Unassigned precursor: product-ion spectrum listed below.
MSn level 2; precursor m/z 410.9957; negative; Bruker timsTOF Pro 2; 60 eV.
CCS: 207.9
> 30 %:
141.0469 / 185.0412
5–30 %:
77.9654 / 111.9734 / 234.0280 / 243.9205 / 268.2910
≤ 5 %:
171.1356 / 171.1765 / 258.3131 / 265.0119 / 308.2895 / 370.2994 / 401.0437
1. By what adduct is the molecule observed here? [M-H]-
2. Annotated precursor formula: C15H12Cl2F3N2O2S-
3. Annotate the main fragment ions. 77.9654 NO2S-
4. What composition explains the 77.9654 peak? NO2S-
5. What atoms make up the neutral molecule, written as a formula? C15H13Cl2F3N2O2S
6. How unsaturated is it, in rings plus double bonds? 8
7. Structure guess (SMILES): CC(Nc1ccc(S(N)(=O)=O)c(C(F)(F)F)c1)c1ccc(Cl)cc1Cl
8. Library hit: 4-{[(1R)-1-(2,4-dichlorophenyl)ethyl]amino}-2-(trifluoromethyl)benzene-1-sulfonamide
